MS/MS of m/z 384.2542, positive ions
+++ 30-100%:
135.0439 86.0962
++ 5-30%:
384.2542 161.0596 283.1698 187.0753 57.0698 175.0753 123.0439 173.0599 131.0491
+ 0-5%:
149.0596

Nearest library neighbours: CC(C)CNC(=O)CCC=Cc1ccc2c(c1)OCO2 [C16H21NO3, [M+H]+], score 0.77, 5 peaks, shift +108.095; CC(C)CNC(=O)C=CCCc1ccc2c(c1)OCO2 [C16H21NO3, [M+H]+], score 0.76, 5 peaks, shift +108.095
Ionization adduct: [M+H]+
Molecular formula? C24H33NO3
Any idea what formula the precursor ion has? C24H34NO3+
Major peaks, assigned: 283.1698 C19H23O2+; 187.0753 C12H11O2+; 175.0753 C11H11O2+; 161.0596 C10H9O2+; 135.0439 C8H7O2+; 123.0439 C7H7O2+; 86.0962 C5H12N+; 57.0698 C4H9+
Class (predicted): Organoheterocyclic compounds / Benzodioxoles
Molecular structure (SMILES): CC(C)CNC(=O)C=CC=CCCCCCCC=Cc1ccc2c(c1)OCO2
Name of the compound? guineensine
Instrument: Orbitrap ID-X
Which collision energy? NCE 30%
